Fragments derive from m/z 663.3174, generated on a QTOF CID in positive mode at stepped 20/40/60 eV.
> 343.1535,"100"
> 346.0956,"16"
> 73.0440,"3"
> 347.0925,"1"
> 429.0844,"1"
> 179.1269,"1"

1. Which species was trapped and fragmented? [2M+Na]+
2. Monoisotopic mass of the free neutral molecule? 320.1637
3. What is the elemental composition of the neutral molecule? C19H20N4O
4. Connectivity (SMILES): Cc1cccc(-c2cccc(CNC(=O)CCn3cncn3)c2)c1
